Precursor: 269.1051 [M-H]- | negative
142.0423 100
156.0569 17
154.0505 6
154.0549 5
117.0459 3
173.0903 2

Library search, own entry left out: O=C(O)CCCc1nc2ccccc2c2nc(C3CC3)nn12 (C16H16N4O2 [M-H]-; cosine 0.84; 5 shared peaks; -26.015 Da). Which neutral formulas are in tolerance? C9H17F3N4S (-0.8 ppm), C14H14N4O2 (+2.6 ppm), C11H18ClF3N2 (+4.9 ppm), C13H18O6 (+7.5 ppm); 21 CHNOPSFCl formulas within 10 ppm. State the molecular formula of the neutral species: C14H14N4O2. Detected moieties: carboxylic acid; benzene ring; pyrimidine. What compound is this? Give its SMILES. Cc1nc2c3ccccc3nc(CCCC(=O)O)n2n1. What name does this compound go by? 4-{2-methyl-[1,2,4]triazolo[1,5-c]quinazolin-5-yl}butanoic acid. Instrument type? Bruker timsTOF Pro 2. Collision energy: 60 eV. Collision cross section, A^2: 162.6.
